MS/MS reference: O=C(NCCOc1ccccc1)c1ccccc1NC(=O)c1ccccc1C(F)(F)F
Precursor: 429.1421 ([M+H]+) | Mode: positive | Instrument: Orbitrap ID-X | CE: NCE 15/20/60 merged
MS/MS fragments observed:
[(272.052 1000) "C15H8F2NO2+" / (292.058 895) "C15H9F3NO2+" / (138.091 766) "C8H12NO+" / (44.049 137) "C2H6N+" / (173.021 88) "C8H4F3O+" / (123.035 64) / (123.024 63) / (145.026 33) "C7H4F3+" / (244.057 21) "C14H8F2NO+" / (113.039 20)]
